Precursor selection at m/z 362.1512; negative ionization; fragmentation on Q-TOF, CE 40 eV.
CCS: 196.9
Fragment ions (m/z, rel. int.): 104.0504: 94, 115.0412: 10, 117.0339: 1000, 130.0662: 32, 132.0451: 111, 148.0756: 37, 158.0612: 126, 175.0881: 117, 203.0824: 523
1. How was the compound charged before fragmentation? [M-H]-
2. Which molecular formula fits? C21H21N3O3
3. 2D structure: CCNC(=O)c1cccc(CNC(=O)c2oc(-c3ccccc3)nc2C)c1
